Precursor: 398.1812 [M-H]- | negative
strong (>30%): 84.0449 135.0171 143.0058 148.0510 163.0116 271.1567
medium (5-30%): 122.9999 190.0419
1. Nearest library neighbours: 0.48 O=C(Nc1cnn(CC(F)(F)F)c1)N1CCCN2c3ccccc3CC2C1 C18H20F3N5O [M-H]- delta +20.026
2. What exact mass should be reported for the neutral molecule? 399.1882
3. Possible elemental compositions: C13H30N5O7P (+0.5 ppm), C18H24F3N5O2 (+0.7 ppm), C20H30FNO4S (+1.3 ppm), C13H27F6N5S (-1.7 ppm), C21H23F2N5O (+3.5 ppm); 40 CHNOPSFCl formulas within 5 ppm
4. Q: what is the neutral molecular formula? C18H24F3N5O2
5. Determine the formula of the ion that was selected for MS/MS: C18H23F3N5O2-
6. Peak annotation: 271.1567 C15H19N4O-; 148.0510 C7H6N3O-; 84.0449 C4H6NO-
7. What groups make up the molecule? lactam, urea, piperidine, pyrazole, trifluoromethyl
8. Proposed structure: O=C(Nc1cn(CC(F)(F)F)nc1C1CC1)N1CCC(N2CCCC2=O)CC1
9. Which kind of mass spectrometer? Orbitrap ID-X
10. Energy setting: 60% (normalized)
